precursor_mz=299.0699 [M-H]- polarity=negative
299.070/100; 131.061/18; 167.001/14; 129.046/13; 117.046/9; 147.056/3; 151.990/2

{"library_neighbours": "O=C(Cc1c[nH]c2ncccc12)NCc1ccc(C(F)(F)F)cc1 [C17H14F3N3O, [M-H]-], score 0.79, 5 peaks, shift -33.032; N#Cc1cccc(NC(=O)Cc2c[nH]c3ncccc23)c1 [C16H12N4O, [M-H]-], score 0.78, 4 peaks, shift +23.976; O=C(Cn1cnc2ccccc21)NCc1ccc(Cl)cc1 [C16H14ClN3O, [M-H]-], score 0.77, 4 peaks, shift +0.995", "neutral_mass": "300.0778", "formula": "C15H13ClN4O", "precursor_ion": "C15H12ClN4O-", "fragments": "167.001 C7H4ClN2O-, 131.061 C8H7N2-, 129.046 C8H5N2-, 117.046 C7H5N2-", "smiles": "c1[nH]c2ncccc2c1CC(=O)NCc1cc(Cl)ccn1", "instrument": "Orbitrap ID-X", "collision_energy": "stepped or merged NCE 20/45/60"}
